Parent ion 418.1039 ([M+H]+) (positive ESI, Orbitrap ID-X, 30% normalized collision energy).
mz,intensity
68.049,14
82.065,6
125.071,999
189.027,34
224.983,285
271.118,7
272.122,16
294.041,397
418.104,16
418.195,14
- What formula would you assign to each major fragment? 294.041 C11H11F3NO3S+; 224.983 C7H4F3O3S+; 125.071 C6H9N2O+
- Peak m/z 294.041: C11H11F3NO3S+
- Formula: C17H18F3N3O4S
- What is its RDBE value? 9
- Can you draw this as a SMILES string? Cc1cc(C)nc(OC2CCN(S(=O)(=O)c3ccc(OC(F)(F)F)cc3)C2)n1
